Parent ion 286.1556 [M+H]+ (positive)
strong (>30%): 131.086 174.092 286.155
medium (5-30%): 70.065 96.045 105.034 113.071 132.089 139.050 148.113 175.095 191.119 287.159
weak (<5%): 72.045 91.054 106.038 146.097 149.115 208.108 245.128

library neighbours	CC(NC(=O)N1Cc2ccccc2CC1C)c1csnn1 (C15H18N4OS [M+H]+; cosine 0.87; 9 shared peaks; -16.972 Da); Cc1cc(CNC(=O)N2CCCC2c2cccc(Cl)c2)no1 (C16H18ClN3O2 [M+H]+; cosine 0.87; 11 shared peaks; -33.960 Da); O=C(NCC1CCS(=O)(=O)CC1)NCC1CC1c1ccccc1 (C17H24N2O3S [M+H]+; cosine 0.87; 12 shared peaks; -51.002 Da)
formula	C16H19N3O2
fragments	174.092 C11H12NO+, 148.113 C10H14N+, 131.086 C10H11+
smiles	Cc1cc(CNC(=O)N2CCCC2c2ccccc2)on1
name	N-[(3-methyl-1,2-oxazol-5-yl)methyl]-2-phenylpyrrolidine-1-carboxamide
instrument	Bruker timsTOF Pro 2
collision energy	20 eV
ccs	165.7
